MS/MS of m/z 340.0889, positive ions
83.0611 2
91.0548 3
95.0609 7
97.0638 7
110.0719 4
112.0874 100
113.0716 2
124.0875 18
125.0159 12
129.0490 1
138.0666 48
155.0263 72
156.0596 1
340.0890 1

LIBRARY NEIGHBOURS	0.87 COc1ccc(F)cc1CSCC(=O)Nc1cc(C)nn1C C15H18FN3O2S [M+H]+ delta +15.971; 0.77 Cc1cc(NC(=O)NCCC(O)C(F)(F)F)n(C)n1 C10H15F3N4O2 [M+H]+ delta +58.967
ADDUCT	[M+H]+
NEUTRAL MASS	339.0808
FORMULA	C15H18ClN3O2S
DIAGNOSTIC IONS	125.0159 = chlorobenzyl; 91.0548 = benzyl/tropylium
SMILES	COc1ccc(Cl)c(CSCC(=O)Nc2cc(C)nn2C)c1
INSTRUMENT	Bruker timsTOF Pro 2
COLLISION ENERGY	40 eV
CCS	169.9
